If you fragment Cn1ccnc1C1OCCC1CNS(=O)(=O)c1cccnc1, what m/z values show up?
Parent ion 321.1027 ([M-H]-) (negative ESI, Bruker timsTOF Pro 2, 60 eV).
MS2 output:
63.963   8 / 78.035   32 /
93.046   100 / 94.033   10 /
117.044   10 / 125.046   8 /
157.008   27
CCS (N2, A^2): 174.0
